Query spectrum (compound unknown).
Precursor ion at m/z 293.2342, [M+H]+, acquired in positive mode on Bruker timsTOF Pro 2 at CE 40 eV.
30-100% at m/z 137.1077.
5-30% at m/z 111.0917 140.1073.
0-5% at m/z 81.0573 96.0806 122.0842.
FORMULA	C16H28N4O
SMILES	Cc1nn(C)c(C)c1C(C)NC(=O)CC1CCN(C)CC1
